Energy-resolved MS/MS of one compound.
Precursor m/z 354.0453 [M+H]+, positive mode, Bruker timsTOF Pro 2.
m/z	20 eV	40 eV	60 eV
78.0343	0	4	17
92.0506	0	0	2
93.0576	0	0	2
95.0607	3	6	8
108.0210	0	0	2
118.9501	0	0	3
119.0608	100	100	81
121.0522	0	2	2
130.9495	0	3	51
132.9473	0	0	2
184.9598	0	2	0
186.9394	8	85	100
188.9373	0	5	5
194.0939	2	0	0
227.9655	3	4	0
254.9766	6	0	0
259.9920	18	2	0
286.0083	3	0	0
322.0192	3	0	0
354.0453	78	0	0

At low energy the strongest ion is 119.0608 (C7H7N2+), but at high energy 186.9394 (C6H4BrO2+) outgrows it.
- Proposed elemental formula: C14H16BrN3O3
- Structural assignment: COC1CC(c2ncc[nH]2)N(C(=O)c2oc(Br)cc2C)C1
- Assigned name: 2-[(4R)-1-(5-bromo-3-methylfuran-2-carbonyl)-4-methoxypyrrolidin-2-yl]-1H-imidazole
